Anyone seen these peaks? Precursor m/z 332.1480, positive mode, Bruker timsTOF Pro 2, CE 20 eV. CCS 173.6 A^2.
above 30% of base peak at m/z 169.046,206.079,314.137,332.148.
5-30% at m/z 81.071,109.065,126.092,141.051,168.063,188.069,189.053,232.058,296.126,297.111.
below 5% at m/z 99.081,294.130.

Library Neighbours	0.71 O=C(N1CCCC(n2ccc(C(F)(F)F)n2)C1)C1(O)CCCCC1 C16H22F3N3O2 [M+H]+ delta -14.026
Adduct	[M+H]+
Neutral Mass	331.1395
Candidate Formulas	C13H21F4NO4 (+0.2 ppm), C16H20F3NO3 (+3.6 ppm), C10H22FN3O8 (+4.9 ppm), C13H24F3NO3S (-6.6 ppm), C14H20ClF2N5 (+9.6 ppm); 47 CHNOPSFCl formulas within 10 ppm
Formula	C16H20F3NO3
Smiles	C1CCCC(O)(C(=O)NC(CO)c2ccccc2C(F)(F)F)C1
Name	1-hydroxy-N-{2-hydroxy-1-[2-(trifluoromethyl)phenyl]ethyl}cyclohexane-1-carboxamide
